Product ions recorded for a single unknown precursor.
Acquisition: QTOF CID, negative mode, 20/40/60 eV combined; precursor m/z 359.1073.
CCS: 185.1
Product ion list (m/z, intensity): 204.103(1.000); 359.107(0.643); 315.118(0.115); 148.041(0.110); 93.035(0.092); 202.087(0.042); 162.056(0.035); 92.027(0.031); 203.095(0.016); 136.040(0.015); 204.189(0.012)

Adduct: [M-H]-
Neutral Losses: CO2 (carbon dioxide) to 315.118
Formula: C18H20N2O4S
Smiles: Cc1nc(COc2cccc(C(=O)N3CCCC(C(=O)O)C3)c2)cs1
